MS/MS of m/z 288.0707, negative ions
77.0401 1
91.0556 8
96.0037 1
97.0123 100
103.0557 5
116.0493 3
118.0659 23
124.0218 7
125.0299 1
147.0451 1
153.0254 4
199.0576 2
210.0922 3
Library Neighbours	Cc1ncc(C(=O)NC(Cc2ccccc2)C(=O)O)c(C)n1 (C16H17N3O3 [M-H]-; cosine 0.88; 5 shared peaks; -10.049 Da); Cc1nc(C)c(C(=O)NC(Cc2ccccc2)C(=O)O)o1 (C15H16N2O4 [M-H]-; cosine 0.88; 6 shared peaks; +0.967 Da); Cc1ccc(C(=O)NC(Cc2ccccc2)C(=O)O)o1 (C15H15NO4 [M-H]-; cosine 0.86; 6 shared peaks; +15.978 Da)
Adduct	[M-H]-
Candidate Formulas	C12H16FNO4S (-1.5 ppm), C15H15NO3S (+2.5 ppm), C14H18Cl2FN (-7.1 ppm), C8H18ClFN3O3P (+7.4 ppm); 34 CHNOPSFCl formulas within 10 ppm
Formula	C15H15NO3S
Fragments	124.0218 C6H6NS-, 118.0659 C8H8N-, 103.0557 C8H7-, 97.0123 C5H5S-, 91.0556 C7H7-
Smiles	Cc1cscc1C(=O)NC(Cc1ccccc1)C(=O)O
Instrument	Bruker timsTOF Pro 2
Collision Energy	40 eV
Ccs	167.8
